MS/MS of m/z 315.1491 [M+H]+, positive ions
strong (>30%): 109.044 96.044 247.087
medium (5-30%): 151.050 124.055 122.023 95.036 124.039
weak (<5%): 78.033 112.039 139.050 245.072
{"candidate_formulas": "C13H20ClFN6 (-1.2 ppm), C13H28ClO4P (+1.4 ppm), C10H23FN4O4S (-1.8 ppm), C11H27N2O4PS (-3.5 ppm), C18H19FN2O2 (-3.9 ppm); 21 CHNOPSFCl formulas within 5 ppm", "formula": "C18H19FN2O2", "precursor_ion": "C18H20FN2O2+", "fragments": "247.087 C13H12FN2O2+; 151.050 C7H7N2O2+; 124.055 C7H7FN+; 124.039 C6H6NO2+; 122.023 C6H4NO2+; 109.044 C7H6F+; 96.044 C5H6NO+; 95.036 C5H5NO+", "smiles": "O=C(NCc1ccc(F)cc1)c1ccnc(OC2CCCC2)c1", "instrument": "Orbitrap ID-X", "collision_energy": "NCE 60%"}
